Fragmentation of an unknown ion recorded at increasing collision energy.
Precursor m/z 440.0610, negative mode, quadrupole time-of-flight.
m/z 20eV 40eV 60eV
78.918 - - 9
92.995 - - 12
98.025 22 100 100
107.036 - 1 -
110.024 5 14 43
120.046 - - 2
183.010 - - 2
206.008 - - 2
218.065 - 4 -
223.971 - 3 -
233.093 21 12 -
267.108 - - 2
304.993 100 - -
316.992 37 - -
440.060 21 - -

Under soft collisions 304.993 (C13H10BrN2O2-) leads; under hard collisions 98.025 (C4H4NO2-) leads.
ADDUCT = [M-H]-
FRAGMENTS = 316.992 C14H10BrN2O2-; 304.993 C13H10BrN2O2-; 233.093 C12H13N2O3-; 110.024 C5H4NO2-; 98.025 C4H4NO2-
FORMULA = C21H20BrN3O3
SMILES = COc1ccc(N2CC(C(=O)NCc3cc4cc(Br)ccc4[nH]3)CC2=O)cc1
